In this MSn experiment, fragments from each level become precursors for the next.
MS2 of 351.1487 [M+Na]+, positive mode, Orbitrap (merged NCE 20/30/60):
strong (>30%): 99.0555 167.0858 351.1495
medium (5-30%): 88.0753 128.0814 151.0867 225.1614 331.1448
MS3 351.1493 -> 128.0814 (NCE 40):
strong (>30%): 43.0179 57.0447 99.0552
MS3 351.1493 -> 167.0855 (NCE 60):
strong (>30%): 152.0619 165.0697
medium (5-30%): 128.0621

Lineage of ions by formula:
C19H21FN2NaO2+ -(C6H10FN2NaO2)-> C13H11+
Question: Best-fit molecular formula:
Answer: C19H21FN2O2
Question: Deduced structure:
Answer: c1(C(C(=O)NC(C)C(=O)NCCF)c2ccccc2)ccccc1
